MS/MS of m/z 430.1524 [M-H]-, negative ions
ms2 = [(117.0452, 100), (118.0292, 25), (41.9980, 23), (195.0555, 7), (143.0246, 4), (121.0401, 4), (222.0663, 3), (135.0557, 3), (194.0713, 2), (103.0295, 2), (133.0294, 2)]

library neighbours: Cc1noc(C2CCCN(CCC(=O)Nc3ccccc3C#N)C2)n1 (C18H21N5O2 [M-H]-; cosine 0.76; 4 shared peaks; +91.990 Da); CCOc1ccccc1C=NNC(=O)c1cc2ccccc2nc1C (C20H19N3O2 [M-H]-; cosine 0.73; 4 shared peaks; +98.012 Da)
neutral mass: 431.1594
formula: C23H21N5O4
diagnostic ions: 41.9980 = cyanate
smiles: COc1ccccc1C=NNC(=O)c1cccc(C(=O)NN=Cc2ccccc2OC)n1
instrument: Orbitrap ID-X
collision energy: 60% (normalized)
